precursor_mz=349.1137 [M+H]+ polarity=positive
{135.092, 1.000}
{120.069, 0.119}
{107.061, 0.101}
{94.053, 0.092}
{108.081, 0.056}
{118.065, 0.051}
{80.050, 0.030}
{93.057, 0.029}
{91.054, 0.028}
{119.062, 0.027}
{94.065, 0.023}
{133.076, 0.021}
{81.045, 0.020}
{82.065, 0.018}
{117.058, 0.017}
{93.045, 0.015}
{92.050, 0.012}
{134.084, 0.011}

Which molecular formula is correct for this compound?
C16H17FN4O2S
Proposed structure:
CN(Cc1cn2c(n1)CCCC2)S(=O)(=O)c1ccc(C#N)cc1F
Instrument:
Bruker timsTOF Pro 2
CE:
60 eV
Collision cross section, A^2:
182.9
